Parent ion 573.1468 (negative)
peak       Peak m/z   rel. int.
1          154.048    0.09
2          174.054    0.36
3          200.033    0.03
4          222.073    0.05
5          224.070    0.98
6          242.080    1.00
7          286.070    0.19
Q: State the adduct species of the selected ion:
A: [2M-H]-
Q: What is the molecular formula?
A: C13H12F3NO3
Q: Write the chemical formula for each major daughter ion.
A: 286.070 C13H11F3NO3-, 242.080 C12H11F3NO-, 224.070 C12H9F3N-
Q: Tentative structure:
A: Cc1c(NC(=O)C2CC2C(=O)O)cccc1C(F)(F)F
Q: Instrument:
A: Bruker timsTOF Pro 2
Q: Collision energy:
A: 60 eV
Q: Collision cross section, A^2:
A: 281.5
